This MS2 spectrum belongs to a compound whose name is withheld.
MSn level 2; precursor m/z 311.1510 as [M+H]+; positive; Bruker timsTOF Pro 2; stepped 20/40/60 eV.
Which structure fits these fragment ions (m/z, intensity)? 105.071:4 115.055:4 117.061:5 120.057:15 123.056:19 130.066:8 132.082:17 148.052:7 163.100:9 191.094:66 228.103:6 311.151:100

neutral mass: 310.1430
formula: C17H18N4O2
rdbe: 11
smiles: O=c1cc(CN2CCOC(c3ccccc3)C2)[nH]c2ccnn12
